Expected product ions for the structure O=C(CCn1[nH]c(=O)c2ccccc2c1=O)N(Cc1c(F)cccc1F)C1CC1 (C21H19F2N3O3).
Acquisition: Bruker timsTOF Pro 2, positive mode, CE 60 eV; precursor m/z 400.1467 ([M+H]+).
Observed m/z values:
strong (>30%): 127.0359 [C7H5F2+] 130.0293 163.0511 175.0508
medium (5-30%): 102.0343 148.0399
weak (<5%): 145.0402 184.0938 [C10H12F2N+]
Ion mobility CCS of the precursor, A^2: 188.0
